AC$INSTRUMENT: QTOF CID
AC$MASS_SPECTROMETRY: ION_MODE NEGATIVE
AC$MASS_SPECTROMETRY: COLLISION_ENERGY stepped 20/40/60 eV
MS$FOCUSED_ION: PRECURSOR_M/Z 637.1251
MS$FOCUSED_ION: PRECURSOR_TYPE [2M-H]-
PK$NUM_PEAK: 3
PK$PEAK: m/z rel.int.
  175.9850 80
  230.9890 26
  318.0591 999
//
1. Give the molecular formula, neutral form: C11H17N3O4S2
2. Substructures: sulfonamide, urea, morpholine, thiophene
3. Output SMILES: CNS(=O)(=O)c1ccc(CNC(=O)N2CCOCC2)s1
